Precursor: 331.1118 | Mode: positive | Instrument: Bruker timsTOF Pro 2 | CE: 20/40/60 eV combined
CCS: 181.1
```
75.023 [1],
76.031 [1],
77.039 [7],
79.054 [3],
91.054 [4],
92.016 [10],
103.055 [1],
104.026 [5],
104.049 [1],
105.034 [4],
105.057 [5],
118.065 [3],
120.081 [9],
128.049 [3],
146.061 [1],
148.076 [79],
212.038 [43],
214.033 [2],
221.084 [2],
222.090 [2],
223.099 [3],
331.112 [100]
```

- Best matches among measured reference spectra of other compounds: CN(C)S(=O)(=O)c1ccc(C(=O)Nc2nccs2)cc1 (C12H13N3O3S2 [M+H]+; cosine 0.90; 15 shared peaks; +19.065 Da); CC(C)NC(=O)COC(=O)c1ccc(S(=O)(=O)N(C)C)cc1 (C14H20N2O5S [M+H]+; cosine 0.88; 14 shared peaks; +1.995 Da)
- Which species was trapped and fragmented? [M+H]+
- Monoisotopic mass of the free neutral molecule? 330.1038
- Molecular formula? C17H18N2O3S
- Which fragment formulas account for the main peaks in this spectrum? 212.038 C9H10NO3S+; 148.076 C9H10NO+; 120.081 C8H10N+; 92.016 C2H6NOS+; 77.039 C6H5+
- Putative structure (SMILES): CN(C)S(=O)(=O)c1ccc(C(=O)N2CCc3ccccc32)cc1
